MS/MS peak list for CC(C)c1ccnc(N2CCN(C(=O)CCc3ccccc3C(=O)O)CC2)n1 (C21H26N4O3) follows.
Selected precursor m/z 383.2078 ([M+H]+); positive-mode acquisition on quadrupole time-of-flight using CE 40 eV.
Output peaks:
peaks = {103.055: (185, "C8H7+"), 131.050: (869, "C9H7O+"), 133.065: (176, "C9H9O+"), 138.103: (82, "C7H12N3+"), 149.060: (182, "C9H9O2+"), 159.045: (169, "C10H7O2+"), 164.119: (999, "C9H14N3+"), 190.134: (424, "C11H16N3+"), 191.132: 136, 205.145: (270, "C11H17N4+"), 207.161: (568, "C11H19N4+"), 233.140: (88, "C12H17N4O+")}
Ion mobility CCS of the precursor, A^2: 189.9
